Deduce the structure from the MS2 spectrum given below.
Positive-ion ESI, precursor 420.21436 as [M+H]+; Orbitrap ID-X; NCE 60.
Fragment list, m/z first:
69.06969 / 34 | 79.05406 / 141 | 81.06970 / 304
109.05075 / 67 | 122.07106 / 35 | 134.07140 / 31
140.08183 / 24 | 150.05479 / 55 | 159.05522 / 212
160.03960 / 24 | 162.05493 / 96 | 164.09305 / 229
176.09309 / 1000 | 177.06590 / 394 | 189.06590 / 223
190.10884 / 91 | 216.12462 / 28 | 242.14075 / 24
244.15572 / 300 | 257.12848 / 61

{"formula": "C22H25N7O2", "groups": "methoxy; aniline nitrogen; benzene ring; piperidine; pyrimidine", "smiles": "COc1ccc2c(=O)n(CC3CCN(c4c(C)c(C)nc5ncnn45)CC3)cnc2c1"}
